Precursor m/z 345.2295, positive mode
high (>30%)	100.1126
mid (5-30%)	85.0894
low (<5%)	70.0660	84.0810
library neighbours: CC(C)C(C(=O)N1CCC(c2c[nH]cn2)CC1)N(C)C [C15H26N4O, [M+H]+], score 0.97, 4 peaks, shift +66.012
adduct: [M+H]+
neutral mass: 344.2212
candidate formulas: C14H31F3N4S (+0.2 ppm), C12H28N10S (+0.9 ppm), C10H30FN8O2P (+2.6 ppm), C19H28N4O2 (+2.9 ppm), C17H27F3N4 (+10.0 ppm); 22 CHNOPSFCl formulas within 10 ppm
formula: C19H28N4O2
smiles: CC(C)C(C(=O)N1CCC(n2c(=O)[nH]c3ccccc32)CC1)N(C)C
instrument: Bruker timsTOF Pro 2
collision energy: 40 eV
ccs: 181.2
